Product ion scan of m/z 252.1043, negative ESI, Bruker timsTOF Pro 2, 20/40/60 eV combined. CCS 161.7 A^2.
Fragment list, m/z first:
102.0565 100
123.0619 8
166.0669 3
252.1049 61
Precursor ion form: [M-H]-. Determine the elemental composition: C13H16FNO3. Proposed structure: CC(CC(=O)O)NC(=O)C(C)c1cccc(F)c1.
